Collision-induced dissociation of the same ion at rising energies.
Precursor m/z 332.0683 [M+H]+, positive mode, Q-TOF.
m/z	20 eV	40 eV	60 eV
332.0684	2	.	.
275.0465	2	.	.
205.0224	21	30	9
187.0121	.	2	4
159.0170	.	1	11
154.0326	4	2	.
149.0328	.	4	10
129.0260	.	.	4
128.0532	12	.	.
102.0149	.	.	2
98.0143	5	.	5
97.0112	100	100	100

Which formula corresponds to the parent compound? C13H12F3N3O2S. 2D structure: C(=O)(Nc1cc(C(F)(F)F)c[nH]c1=O)N(C)Cc1ccsc1. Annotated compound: 3-methyl-1-[2-oxo-5-(trifluoromethyl)-1,2-dihydropyridin-3-yl]-3-[(thiophen-3-yl)methyl]urea.
